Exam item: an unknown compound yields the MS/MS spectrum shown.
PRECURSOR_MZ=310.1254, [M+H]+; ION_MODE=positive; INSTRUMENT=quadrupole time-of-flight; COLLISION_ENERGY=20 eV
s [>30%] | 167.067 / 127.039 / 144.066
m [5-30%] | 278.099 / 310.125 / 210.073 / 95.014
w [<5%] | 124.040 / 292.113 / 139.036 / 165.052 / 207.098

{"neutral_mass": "309.1176", "precursor_ion": "C16H18F2NO3+", "fragments": "278.099 C15H14F2NO2+; 210.073 C11H10F2NO+; 167.067 C10H9F2+; 144.066 C6H10NO3+; 127.039 C6H7O3+", "neutral_losses": "CH4O (methanol) to 278.099", "formula": "C16H17F2NO3", "rdbe": "8", "groups": "ester, amide, methoxy, benzene ring, aryl fluoride", "smiles": "c1ccc(F)c(C2(CNC(=O)C3(C(=O)OC)CC3)CC2)c1F"}
